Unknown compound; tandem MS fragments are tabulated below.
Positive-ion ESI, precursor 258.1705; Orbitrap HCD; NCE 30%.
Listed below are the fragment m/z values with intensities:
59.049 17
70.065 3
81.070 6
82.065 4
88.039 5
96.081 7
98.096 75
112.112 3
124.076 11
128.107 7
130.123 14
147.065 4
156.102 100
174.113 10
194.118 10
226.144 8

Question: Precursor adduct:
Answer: [M+H]+
Question: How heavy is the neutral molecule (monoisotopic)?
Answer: 257.1627
Question: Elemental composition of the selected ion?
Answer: C13H24NO4+
Question: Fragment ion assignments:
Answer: 156.102 C8H14NO2+, 130.123 C7H16NO+, 124.076 C7H10NO+, 98.096 C6H12N+, 59.049 C3H7O+
Question: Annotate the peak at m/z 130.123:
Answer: C7H16NO+
Question: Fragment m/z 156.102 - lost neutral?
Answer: C5H10O2
Question: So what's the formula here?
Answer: C13H23NO4
Question: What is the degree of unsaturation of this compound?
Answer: 3
Question: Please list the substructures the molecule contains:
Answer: ester; amide; methoxy; piperidine
Question: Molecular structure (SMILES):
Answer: CCC(C(=O)OC)C(=O)N1CCC(C)C(OC)C1
